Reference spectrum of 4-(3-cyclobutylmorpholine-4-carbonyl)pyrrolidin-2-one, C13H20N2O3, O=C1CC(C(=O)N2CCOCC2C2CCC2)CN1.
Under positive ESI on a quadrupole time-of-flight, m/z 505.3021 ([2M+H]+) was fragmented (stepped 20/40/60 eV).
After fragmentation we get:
	126.0552[18]
	142.1230[5]
	144.0660[5]
	155.0821[6]
	173.0924[5]
	224.1291[6]
	253.1557[100]
Collision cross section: 220.7
